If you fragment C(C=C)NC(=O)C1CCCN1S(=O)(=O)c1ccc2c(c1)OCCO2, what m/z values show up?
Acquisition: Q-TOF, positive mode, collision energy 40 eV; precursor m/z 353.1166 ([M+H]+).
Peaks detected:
70.065	10	C4H8N+
107.013	14	C6H3O2+
135.045	100	C8H7O2+
151.040	19
163.051	7
199.007	53	C8H7O4S+
201.005	3
268.064	3	C12H14NO4S+
CCS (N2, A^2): 179.2
